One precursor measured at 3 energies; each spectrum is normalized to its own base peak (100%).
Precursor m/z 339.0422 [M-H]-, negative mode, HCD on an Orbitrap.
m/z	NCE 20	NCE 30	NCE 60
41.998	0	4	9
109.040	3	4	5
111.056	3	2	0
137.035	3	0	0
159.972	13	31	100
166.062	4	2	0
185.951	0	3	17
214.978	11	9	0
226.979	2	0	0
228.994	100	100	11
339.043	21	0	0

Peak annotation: 228.994 C9H7Cl2N2O-, 214.978 C8H5Cl2N2O-. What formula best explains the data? C14H14Cl2N4O2. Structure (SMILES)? Cc1noc(C2CN(CC(=O)Nc3ccc(Cl)c(Cl)c3)C2)n1.
